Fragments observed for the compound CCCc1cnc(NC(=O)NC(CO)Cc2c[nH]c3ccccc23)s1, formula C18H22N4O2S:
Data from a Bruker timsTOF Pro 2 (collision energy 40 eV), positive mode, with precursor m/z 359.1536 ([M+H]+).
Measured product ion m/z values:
BIG PEAKS, > 30 % | 143.0643 [C6H11N2S+]; 130.0656 [C9H8N+]; 169.0436 [C7H9N2OS+]
MID-SIZE PEAKS, 5–30 % | 114.0252 [C4H6N2S+]; 132.0813 [C9H10N+]
Collision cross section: 182.8
